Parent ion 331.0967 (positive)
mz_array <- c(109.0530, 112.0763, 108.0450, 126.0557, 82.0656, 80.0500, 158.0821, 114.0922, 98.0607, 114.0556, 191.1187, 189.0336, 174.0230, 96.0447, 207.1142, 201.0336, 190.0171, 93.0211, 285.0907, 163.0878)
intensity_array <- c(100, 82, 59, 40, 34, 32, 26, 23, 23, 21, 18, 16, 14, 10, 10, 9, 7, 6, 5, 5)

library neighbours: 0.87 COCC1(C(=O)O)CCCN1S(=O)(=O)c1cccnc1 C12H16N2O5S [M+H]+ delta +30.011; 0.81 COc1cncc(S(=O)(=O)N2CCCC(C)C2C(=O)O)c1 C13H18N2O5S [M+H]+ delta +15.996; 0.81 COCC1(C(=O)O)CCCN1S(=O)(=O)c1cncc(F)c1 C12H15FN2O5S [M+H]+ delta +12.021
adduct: [M+H]+
formula: C13H18N2O6S
fragments: 126.0557 C6H8NO2+, 112.0763 C6H10NO+, 109.0530 C6H7NO+, 108.0450 C6H6NO+, 82.0656 C5H8N+
groups: carboxylic acid, methoxy, sulfonamide, pyridine, pyrrolidine
smiles: COCC1(C(=O)O)CCCN1S(=O)(=O)c1cncc(OC)c1
instrument: Bruker timsTOF Pro 2
collision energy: 40 eV
ccs: 170.4
